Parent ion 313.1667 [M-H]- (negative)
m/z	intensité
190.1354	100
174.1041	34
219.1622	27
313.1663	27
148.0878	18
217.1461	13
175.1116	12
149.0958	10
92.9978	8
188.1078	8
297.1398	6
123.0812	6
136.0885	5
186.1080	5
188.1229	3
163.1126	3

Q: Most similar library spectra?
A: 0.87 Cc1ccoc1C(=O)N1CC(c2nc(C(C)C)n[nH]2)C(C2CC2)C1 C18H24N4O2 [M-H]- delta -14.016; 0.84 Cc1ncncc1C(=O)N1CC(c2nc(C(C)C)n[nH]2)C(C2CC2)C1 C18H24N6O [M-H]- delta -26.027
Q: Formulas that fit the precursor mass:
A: C17H22N4O2 (-1.0 ppm), C8H24FN8O2P (-1.3 ppm), C10H19FN10O (+4.0 ppm), C11H27ClN4O4 (+6.0 ppm), C9H27ClN8S (-9.0 ppm); 28 CHNOPSFCl formulas within 10 ppm
Q: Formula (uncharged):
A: C17H22N4O2
Q: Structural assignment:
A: CC(C)c1n[nH]c(C2CN(C(=O)c3ccco3)CC2C2CC2)n1
Q: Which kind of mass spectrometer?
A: Bruker timsTOF Pro 2
Q: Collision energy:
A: 40 eV
Q: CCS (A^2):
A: 193.0
